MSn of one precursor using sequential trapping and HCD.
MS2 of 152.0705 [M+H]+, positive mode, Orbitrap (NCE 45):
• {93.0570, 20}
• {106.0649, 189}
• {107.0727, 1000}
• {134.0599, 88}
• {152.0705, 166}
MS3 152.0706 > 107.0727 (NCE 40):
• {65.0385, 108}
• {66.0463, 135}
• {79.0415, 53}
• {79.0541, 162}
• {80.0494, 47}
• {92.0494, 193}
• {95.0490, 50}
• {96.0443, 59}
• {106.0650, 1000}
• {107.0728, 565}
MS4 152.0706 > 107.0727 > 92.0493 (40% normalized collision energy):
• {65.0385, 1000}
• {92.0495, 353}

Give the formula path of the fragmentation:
C8H10NO2+ -(CHO2)-> C7H9N+ -(CH3)-> C6H6N+
FORMULA	C8H9NO2
SMILES	Cc1ncccc1CC(=O)O
NAME	2-(2-methylpyridin-3-yl)acetic acid
